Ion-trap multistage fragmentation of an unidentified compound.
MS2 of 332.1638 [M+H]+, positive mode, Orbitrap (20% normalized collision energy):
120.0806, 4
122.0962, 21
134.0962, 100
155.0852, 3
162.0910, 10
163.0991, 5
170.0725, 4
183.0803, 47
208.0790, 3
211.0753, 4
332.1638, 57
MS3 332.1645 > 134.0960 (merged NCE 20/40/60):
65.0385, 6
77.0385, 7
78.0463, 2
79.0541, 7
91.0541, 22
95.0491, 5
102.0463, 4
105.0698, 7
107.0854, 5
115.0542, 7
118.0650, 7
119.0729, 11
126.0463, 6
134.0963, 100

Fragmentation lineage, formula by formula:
C22H22NO2+ -(C13H10O2)-> C9H12N+
Formula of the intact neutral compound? C22H21NO2
Any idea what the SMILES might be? Cc1cccc(NC(=O)COc2ccc(-c3ccccc3)cc2)c1C
